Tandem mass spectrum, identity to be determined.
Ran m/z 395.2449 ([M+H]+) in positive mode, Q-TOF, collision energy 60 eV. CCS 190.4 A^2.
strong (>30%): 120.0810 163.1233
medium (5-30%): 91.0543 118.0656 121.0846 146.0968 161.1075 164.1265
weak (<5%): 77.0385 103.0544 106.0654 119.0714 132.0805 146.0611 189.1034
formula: C23H30N4O2
smiles: O=C(NCc1ccc(CN2CCOCC2)cc1)N1CCN(c2ccccc2)CC1
